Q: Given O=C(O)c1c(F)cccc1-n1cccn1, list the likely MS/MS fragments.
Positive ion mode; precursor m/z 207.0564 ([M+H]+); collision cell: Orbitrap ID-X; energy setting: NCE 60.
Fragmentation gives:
- [92.0256, 16]
- [107.0291, 93]
- [114.0338, 50]
- [122.0162, 26]
- [134.0400, 100]
- [141.0447, 19]
- [148.0192, 25]
- [162.0349, 13]
- [163.0302, 13]
- [171.0354, 11]
- [181.0408, 13]
- [189.0458, 27]
